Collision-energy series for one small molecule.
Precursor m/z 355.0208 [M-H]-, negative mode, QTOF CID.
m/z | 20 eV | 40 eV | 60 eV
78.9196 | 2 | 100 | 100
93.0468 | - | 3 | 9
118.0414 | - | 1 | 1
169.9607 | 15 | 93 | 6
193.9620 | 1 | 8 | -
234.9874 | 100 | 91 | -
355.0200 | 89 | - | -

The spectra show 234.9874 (C10H8BrN2-) as the strongest signal at low energy, with 78.9196 (Br-) taking its place at high energy.
Formula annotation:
C16H13BrN4O
Structure, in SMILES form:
Cc1c(C(=O)Nc2cccnc2)cnn1-c1ccc(Br)cc1
